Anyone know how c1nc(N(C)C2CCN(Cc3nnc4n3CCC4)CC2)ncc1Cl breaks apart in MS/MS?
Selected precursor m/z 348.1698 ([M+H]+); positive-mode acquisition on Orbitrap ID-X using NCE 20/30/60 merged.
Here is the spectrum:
above 30% of base peak: 196.0635 [C9H11ClN3+], 239.1058 [C11H16ClN4+], 96.0805 [C6H10N+], 348.1694 [C16H23ClN7+]
5-30%: 205.1447 [C11H17N4+], 44.0493 [C2H6N+], 142.0164 [C5H5ClN3+], 122.0709 [C6H8N3+]
